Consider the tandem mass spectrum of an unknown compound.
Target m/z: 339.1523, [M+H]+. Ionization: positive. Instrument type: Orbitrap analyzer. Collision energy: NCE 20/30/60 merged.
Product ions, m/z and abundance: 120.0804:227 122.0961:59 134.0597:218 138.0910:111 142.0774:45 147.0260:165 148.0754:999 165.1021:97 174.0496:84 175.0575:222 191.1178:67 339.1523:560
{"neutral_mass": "338.1453", "fragments": "191.1178 C11H15N2O+, 175.0575 C11H11S+, 174.0496 C11H10S+, 165.1021 C9H13N2O+, 148.0754 C9H10NO+, 147.0260 C9H7S+, 134.0597 C8H8NO+, 120.0804 C8H10N+", "formula": "C20H22N2OS", "groups": "amide, aniline nitrogen, benzene ring, thiophene", "smiles": "CC(Cc1csc2ccccc12)NC(=O)c1cccc(N(C)C)c1"}
